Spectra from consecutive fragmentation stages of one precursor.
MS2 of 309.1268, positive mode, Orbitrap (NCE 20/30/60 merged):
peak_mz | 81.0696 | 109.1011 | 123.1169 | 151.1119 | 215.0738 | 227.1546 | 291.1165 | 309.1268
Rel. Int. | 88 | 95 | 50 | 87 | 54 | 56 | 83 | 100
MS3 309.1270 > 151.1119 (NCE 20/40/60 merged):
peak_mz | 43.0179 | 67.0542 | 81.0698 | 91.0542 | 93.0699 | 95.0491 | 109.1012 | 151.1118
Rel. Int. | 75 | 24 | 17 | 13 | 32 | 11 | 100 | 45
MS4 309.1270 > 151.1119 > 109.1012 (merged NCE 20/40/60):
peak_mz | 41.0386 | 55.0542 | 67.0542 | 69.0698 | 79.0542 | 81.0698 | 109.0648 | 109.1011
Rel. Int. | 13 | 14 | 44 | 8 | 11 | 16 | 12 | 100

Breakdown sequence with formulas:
C15H21N2O3S+ -(C5H6N2O2S)-> C10H15O+ -(C2H2O)-> C8H13+
adduct	[M+H]+
formula	C15H20N2O3S
smiles	CC1(C)C2CCC1(CS(=O)(=O)Nc1ccccn1)C(=O)C2
